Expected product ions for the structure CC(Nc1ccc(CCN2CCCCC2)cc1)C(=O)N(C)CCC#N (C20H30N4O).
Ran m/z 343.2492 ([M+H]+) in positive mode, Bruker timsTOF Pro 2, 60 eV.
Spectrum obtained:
- major [above 30% of base peak]: 146.0969
- moderate [5-30%]: 103.0545	104.0622	105.0700	117.0573	118.0654	119.0732	130.0656	131.0732
- minor [below 5%]: 77.0389	78.0456	79.0544	91.0543	104.0497	128.0623	129.0697	144.0811
